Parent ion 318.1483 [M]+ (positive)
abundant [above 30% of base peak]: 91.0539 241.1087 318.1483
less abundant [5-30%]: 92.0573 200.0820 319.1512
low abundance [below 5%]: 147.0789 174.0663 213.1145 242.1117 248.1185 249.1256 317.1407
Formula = C19H18N4O
Smiles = Cc1ccc2nc(-n3[nH]c(C)c(Cc4ccccc4)c3=O)[nH]c2c1
Instrument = Orbitrap ID-X
Collision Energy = NCE 20
